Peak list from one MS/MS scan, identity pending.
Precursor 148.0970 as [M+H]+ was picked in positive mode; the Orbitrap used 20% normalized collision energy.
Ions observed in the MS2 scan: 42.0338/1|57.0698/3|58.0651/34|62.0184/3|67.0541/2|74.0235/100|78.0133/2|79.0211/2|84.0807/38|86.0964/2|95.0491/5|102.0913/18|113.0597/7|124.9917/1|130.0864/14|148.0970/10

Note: [M+H]+ assumed; M = 148.0970 - 1.0073 = 147.0897 Da.
A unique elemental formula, C6H13NO3, is obtained at 5 ppm (+1.2 ppm; RDBE 1).
Explained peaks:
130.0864 C6H12NO2+, loss of water (H2O)
113.0597 C6H9O2+, loss of H5NO
102.0913 C5H12NO+, loss of formic acid (or H2O + CO) (CH2O2)
95.0491 C6H7O+, loss of H7NO2
84.0807 C5H10N+, loss of CH4O3
74.0235 C2H4NO2+, loss of C4H10O
58.0651 C3H8N+, loss of C3H6O3
Which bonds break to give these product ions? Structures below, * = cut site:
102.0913 *C(N)C(C)C(C)O
84.0807 *C(C)C(C)C(*)N
74.0235 *C(N)C(=O)O
58.0651 *C(C)C(*)N
So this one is Hydroxyisoleucine, C6H13NO3, with SMILES OC(=O)C(N)C(C)C(C)O.
Chemotaxonomic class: Carboxylic acids and derivatives / Amino acids, peptides, and analogues
Genus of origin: Trigonella
